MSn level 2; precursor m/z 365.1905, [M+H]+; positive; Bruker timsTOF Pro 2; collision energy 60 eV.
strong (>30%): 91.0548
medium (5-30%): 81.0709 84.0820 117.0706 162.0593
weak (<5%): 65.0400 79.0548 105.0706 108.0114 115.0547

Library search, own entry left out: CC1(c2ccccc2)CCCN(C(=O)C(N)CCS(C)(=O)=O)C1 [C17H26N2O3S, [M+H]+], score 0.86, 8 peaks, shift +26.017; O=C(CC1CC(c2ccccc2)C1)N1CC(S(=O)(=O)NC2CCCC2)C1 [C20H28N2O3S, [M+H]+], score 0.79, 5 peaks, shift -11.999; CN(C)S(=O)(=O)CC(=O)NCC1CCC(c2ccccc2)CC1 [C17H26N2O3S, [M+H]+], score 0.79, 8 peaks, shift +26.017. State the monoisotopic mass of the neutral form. 364.1821. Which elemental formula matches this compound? C19H28N2O3S. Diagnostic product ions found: 91.0548 = benzyl/tropylium. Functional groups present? amide; sulfonamide; benzene ring; pyrrolidine. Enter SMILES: C1(CNC(=O)C2CCC(c3ccccc3)CC2)CCCN1S(C)(=O)=O.
